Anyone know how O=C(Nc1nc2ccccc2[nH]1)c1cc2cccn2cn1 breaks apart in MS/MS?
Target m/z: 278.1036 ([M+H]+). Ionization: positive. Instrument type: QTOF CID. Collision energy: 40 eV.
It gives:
# high (> 30 %)
117.045 [C7H5N2+], 145.040 [C8H5N2O+]
# mid (5–30 %)
90.034
